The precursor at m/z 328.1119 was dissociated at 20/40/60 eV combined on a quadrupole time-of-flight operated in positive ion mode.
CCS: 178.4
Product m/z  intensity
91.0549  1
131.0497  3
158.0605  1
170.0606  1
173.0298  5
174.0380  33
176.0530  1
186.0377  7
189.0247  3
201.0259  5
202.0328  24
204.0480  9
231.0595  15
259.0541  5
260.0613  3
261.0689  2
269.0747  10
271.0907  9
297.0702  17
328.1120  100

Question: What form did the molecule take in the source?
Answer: [M+H]+
Question: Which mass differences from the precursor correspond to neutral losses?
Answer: CH5N (methylamine) to 297.0702
Question: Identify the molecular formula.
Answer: C17H17N3O2S
Question: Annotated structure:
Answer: C(CC#N)COc1cccc(C=Cc2ncc(C(=O)NC)s2)c1
